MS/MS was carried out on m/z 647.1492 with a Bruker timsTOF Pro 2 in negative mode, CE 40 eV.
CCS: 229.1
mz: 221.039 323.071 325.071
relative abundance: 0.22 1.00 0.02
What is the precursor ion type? [2M-H]-
What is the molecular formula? C14H16N2O5S
Unsaturation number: 8
Write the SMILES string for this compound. N(CC(C)(O)C(=O)O)S(=O)(=O)c1cccc2cc(C)cnc12
